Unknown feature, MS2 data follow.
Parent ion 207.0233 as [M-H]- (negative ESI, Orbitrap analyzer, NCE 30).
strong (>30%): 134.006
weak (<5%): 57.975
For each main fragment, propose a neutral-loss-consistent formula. 134.006 C7H4NS-
For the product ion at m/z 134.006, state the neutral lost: C2H3NO2
Molecular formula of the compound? C9H8N2O2S
Unsaturation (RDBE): 7
Suggested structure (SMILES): N(CC(=O)O)c1nc2ccccc2s1
